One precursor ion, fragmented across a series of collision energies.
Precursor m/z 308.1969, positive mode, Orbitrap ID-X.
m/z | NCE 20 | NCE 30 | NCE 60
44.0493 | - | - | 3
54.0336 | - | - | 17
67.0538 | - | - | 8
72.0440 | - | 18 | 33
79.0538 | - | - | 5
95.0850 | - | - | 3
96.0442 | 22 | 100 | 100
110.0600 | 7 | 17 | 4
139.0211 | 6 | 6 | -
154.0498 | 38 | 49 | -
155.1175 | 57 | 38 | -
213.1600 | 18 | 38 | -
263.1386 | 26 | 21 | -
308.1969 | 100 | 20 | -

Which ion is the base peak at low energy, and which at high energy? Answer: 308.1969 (C16H26N3O3+) and 96.0442 (C5H6NO+), respectively.
ADDUCT	[M+H]+
FRAGMENTS	263.1386 C14H19N2O3+; 213.1600 C11H21N2O2+; 155.1175 C8H15N2O+; 154.0498 C7H8NO3+; 110.0600 C6H8NO+; 96.0442 C5H6NO+; 72.0440 C3H6NO+; 54.0336 C3H4N+
FORMULA	C16H25N3O3
SMILES	Cc1cnc(COCC(=O)N2CCC3(CCCN3C)CC2)o1
